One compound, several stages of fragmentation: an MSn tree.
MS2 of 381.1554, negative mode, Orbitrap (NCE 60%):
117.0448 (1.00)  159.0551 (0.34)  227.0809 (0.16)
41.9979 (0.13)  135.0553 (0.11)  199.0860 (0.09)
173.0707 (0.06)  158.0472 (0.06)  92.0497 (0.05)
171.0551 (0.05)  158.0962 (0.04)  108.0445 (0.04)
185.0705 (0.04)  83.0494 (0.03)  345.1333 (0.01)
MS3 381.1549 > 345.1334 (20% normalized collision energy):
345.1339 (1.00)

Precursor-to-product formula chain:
C20H21N4O4- -(H4O2)-> C20H17N4O2-
ADDUCT: [M-H]-
FORMULA: C20H22N4O4
SMILES: NC(=O)c1ccccc1NC(=O)CCCCC(=O)Nc1ccccc1C(N)=O
